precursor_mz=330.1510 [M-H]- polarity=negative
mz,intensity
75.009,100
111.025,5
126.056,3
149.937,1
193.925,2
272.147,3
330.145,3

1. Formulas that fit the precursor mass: C19H22FNO3 (-0.3 ppm), C11H26FN3O5S (+1.7 ppm), C10H25N3O9 (-2.4 ppm), C13H23FN5O2P (+2.8 ppm); 20 CHNOPSFCl formulas within 5 ppm
2. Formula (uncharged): C19H22FNO3
3. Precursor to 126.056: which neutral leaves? C13H13FO
4. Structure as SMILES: CC(O)(CCc1ccccc1)CNC(=O)COc1ccc(F)cc1
5. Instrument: Orbitrap ID-X
6. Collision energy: NCE 20
